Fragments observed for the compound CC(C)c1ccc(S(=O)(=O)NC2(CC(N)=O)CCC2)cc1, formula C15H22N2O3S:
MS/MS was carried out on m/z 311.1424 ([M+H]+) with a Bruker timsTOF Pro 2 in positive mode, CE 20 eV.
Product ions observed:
252.1057 = 100% [C13H18NO2S+], 112.0760 = 63% [C6H10NO+], 183.0475 = 14% [C9H11O2S+], 294.1165 = 13% [C15H20NO3S+], 70.0664 = 3% [C4H8N+], 95.0492 = 2% [C6H7O+]
CCS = 248.5
